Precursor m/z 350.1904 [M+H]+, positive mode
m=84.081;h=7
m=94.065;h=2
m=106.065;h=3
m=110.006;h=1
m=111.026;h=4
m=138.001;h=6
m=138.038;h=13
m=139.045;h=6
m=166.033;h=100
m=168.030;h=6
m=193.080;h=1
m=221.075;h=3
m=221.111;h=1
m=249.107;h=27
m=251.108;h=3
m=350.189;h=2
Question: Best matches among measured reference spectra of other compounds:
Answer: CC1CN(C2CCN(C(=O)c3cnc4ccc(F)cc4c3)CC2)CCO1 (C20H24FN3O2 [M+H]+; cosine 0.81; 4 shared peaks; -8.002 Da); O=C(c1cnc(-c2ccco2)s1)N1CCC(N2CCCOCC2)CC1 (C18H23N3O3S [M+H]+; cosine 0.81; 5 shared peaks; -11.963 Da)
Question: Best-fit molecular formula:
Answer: C18H27N3O2S
Question: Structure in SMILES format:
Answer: CCSc1cc(C(=O)N2CCCCC2C(=O)NC(C)(C)C)ccn1
Question: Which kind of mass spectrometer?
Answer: Bruker timsTOF Pro 2
Question: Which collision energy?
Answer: 40 eV
Question: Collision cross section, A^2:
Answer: 189.4
